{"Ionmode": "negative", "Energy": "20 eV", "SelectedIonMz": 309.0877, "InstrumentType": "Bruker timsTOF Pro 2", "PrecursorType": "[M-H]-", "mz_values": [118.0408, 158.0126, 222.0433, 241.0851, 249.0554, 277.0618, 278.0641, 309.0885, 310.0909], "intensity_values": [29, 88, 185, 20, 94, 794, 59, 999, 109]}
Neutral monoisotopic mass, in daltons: 310.0945
Best-fit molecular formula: C12H15ClN6O2
What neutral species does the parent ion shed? CH4O (methanol) to 277.0618
Annotated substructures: methoxy; pyrrolidine; pyrimidine; aryl chloride
Structural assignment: COc1ncc(Cl)c(N2CC(OC)C(c3c[nH]nn3)C2)n1
Known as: 5-chloro-2-methoxy-4-[(3S,4S)-3-methoxy-4-(1H-1,2,3-triazol-4-yl)pyrrolidin-1-yl]pyrimidine
